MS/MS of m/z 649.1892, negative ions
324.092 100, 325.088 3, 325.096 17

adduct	[2M-H]-
formula	C15H19NO5S
fragments	324.092 C15H18NO5S-
instrument	Bruker timsTOF Pro 2
collision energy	20 eV
ccs	235.2
